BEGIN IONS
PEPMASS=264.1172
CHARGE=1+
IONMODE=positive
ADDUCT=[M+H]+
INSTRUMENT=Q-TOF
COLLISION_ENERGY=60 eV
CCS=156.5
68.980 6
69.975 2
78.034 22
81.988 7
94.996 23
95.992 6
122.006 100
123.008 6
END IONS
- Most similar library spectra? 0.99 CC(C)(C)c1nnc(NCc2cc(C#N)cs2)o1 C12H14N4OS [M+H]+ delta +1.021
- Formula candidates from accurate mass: C10H18FN3O2S (-1.7 ppm), C13H17N3OS (+2.6 ppm), C10H15F2N3O3 (+6.7 ppm), C8H17F4N3S (+7.6 ppm), C15H15F2NO (-8.5 ppm); 18 CHNOPSFCl formulas within 10 ppm
- Best-fit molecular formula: C13H17N3OS
- Peak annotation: 122.006 C6H4NS+, 94.996 C5H3S+, 78.034 C5H4N+
- What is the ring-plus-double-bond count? 7
- In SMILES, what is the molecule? CCC(=O)N1CCC(NCc2cc(C#N)cs2)C1
